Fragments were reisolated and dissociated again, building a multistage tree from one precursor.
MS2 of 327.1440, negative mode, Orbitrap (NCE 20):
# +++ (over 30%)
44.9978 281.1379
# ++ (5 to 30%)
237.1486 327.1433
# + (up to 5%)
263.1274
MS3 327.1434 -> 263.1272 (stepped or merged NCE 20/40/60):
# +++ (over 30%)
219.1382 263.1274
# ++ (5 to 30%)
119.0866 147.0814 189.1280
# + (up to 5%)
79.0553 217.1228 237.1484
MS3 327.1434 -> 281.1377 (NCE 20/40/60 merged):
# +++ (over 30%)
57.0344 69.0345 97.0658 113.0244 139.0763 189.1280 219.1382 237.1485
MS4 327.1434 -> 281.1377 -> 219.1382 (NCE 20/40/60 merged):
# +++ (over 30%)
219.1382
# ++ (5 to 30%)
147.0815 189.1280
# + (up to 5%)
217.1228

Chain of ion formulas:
C16H23O7- -(CH4O3)-> C15H19O4-
C16H23O7- -(CH2O2)-> C15H21O5- -(CH2O3)-> C14H19O2-
adduct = [M+HCOO]-
formula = C15H22O5
np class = Terpenoids > Sesquiterpenoids > Lactarane sesquiterpenoids
smiles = CC1(CO)CC2C(O)C3=C(CC(C)(O)C2C1)C(=O)OC3
name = Lactarorufin B
main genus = Lactarius
